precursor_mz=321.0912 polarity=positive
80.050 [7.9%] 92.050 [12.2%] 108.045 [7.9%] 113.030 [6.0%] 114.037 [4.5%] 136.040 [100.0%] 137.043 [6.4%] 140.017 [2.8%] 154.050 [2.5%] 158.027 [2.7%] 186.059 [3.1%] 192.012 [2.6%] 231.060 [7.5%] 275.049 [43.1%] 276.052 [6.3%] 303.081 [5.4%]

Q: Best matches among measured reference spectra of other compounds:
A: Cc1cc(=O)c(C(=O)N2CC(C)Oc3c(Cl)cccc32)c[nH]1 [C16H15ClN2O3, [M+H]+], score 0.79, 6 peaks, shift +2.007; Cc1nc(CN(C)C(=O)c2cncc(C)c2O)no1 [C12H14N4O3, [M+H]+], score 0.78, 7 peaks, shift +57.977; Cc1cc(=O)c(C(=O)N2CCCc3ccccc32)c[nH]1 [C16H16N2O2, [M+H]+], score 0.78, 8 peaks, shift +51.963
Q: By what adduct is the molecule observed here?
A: [M+H]+
Q: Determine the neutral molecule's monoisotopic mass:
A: 320.0831
Q: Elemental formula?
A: C15H16N2O4S
Q: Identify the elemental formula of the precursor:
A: C15H17N2O4S+
Q: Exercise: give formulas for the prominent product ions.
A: 275.049 C13H11N2O3S+, 136.040 C7H6NO2+, 92.050 C6H6N+
Q: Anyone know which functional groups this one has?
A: ester; amide; pyridine; thiophene
Q: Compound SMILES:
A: CCOC(=O)c1sc(NC(=O)c2c[nH]c(C)cc2=O)cc1C
Q: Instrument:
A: Bruker timsTOF Pro 2
Q: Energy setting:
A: 40 eV
Q: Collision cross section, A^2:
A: 177.7
